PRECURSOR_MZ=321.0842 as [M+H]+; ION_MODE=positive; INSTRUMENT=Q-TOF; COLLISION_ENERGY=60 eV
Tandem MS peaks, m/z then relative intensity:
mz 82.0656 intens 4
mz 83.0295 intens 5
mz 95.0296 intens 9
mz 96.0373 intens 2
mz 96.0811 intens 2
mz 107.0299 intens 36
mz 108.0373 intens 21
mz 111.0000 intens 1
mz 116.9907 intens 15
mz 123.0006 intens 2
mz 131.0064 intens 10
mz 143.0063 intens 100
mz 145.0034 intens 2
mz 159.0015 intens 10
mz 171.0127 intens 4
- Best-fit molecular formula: C13H18ClFN2O2S
- Deduced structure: Cc1cc(S(=O)(=O)N2CCC(N)CC2C)c(Cl)cc1F
- Common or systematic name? 1-(2-chloro-4-fluoro-5-methylbenzenesulfonyl)-2-methylpiperidin-4-amine
